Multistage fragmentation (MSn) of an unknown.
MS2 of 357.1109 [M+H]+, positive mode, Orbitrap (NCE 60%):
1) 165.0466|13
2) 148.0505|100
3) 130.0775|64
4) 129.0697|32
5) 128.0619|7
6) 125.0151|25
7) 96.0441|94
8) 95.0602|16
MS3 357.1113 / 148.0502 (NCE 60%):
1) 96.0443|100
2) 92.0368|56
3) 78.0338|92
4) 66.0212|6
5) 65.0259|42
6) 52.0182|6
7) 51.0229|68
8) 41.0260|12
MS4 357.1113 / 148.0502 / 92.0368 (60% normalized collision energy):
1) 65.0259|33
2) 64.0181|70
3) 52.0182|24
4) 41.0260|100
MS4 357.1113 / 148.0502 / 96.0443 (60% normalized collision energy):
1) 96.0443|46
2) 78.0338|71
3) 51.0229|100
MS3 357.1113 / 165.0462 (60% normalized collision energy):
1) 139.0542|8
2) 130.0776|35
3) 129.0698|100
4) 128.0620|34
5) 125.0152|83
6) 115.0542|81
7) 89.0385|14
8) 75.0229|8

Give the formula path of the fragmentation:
C18H18ClN4O2+, minus C11H12ClNO gives C7H6N3O+, minus C2N2 gives C5H6NO+
C18H18ClN4O2+, minus C8H8N4O2 gives C10H10Cl+
Anyone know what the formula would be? C18H17ClN4O2
Annotation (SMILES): O=C(Cn1nc2ccccn2c1=O)N1CCCC1c1ccccc1Cl
